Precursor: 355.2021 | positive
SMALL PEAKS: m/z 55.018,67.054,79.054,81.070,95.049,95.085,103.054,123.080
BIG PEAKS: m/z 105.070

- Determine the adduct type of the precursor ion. [M+H]+
- Possible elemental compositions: C21H26N2O3 (+1.4 ppm), C15H32Cl2N4O (-1.4 ppm), C18H27FN2O4 (-1.9 ppm), C15H27N6O2P (+4.3 ppm); 19 CHNOPSFCl formulas within 5 ppm
- Elemental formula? C21H26N2O3
- SMILES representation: c1cc(C)ccc1Cn1cccc(NC(=O)CC2(O)CCCCC2)c1=O
- Instrument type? Orbitrap ID-X
- Collision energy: NCE 60
